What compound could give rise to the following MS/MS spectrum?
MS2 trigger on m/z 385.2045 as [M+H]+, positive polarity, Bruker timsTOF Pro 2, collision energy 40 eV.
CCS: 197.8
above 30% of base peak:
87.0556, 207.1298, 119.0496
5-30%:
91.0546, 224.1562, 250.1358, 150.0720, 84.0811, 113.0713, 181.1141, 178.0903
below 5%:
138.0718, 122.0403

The [M+H]+ assignment implies a neutral mass of 385.2045 - 1.0073 = 384.1972 Da.
How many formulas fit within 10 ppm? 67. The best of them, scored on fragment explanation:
C18H26F2N4O3 -0.2 ppm, 100%
C19H30FN2O3P -1.5 ppm, 100%
C21H25FN4O2 +2.8 ppm, 100%
C18H29FN4O2S -6.0 ppm, 100%
Coverage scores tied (C21H25FN4O2, C18H26F2N4O3); formula set to C21H25FN4O2 (+2.8 ppm, RDBE 11).
Peak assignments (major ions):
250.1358 C13H17FN3O+, loss of C8H9NO
224.1562 C12H19FN3+, loss of C9H7NO2
207.1298 C12H16FN2+, loss of C9H10N2O2
150.0720 C9H9FN+, loss of C12H17N3O2
119.0496 C8H7O+, loss of C13H19FN4O
113.0713 C5H9N2O+, loss of C16H17FN2O
91.0546 C7H7+, loss of C14H19FN4O2; benzyl/tropylium
87.0556 C3H7N2O+, loss of C18H19FN2O
84.0811 C5H10N+, loss of C16H16FN3O2
For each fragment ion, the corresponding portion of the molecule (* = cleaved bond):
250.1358 *C(=O)NCCN1CCN(c2ccc(F)cc2)CC1
224.1562 *NCCN1CCN(c2ccc(F)cc2)CC1
207.1298 *CCN1CCN(c2ccc(F)cc2)CC1
119.0496 *C1COc2ccccc21
Record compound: 3-(2,3-dihydro-1-benzofuran-3-yl)-1-{2-[4-(4-fluorophenyl)piperazin-1-yl]ethyl}urea [C21H25FN4O2] O=C(NCCN1CCN(c2ccc(F)cc2)CC1)NC1COc2ccccc21
